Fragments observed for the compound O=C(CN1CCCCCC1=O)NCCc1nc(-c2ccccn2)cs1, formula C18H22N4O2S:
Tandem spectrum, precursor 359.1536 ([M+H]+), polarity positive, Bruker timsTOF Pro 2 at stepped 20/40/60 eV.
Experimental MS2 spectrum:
98.0968  66; 126.0919  91; 136.0221  16; 154.0866  100; 177.0488  4;
189.0490  45; 206.0750  10; 359.1546  83
